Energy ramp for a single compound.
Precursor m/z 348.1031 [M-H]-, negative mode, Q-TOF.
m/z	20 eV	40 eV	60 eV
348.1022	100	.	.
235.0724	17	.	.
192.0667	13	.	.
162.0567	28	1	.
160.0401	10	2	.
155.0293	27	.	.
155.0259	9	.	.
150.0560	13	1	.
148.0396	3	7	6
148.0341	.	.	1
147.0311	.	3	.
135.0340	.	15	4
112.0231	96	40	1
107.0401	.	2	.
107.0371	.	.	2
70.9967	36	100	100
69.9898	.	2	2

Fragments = 235.0724 C11H11N2O4-, 192.0667 C10H10NO3-, 162.0567 C9H8NO2-, 160.0401 C9H6NO2-, 155.0293 C6H7N2OS-, 150.0560 C8H8NO2-, 135.0340 C7H5NO2-, 112.0231 C5H6NS-
Formula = C16H19N3O4S
Smiles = COc1cc(CNC(=O)c2sc(C)nc2C)ccc1OCC(N)=O
